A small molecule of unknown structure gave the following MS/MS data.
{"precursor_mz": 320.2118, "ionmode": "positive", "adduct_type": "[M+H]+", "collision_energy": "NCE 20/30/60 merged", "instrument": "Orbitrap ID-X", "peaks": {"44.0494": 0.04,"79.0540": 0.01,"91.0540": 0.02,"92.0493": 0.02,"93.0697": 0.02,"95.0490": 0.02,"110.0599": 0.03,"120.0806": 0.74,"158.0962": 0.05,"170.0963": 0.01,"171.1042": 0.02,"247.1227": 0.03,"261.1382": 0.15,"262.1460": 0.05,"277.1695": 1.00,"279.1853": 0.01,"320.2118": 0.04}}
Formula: C21H25N3
Smiles: Cc1ccc2c(c1)c1c(n2CCc2ccc(C)nc2)CCN(C)C1
Name: Dimebolin
